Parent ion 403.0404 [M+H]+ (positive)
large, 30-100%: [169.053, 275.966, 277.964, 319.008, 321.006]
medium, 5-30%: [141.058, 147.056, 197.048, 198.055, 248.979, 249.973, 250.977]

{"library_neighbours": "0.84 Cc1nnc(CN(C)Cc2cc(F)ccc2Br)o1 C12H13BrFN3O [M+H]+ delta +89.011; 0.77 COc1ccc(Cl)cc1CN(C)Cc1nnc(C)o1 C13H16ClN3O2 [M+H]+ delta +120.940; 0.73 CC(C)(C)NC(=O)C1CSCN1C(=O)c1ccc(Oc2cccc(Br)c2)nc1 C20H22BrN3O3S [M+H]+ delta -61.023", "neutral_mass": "402.0328", "formula": "C17H15BrN4O3", "fragments": "319.008 C14H12BrN2O2+, 275.966 C12H7BrNO2+, 198.055 C12H8NO2+, 197.048 C10H5N4O+, 169.053 C9H5N4+, 147.056 C8H7N2O+, 141.058 C10H7N+", "groups": "amide; benzene ring; pyridine; aryl bromide", "smiles": "Cc1noc(C(C)NC(=O)c2ccc(Oc3ccc(Br)cc3)nc2)n1", "instrument": "Bruker timsTOF Pro 2", "collision_energy": "40 eV", "ccs": "197.4"}
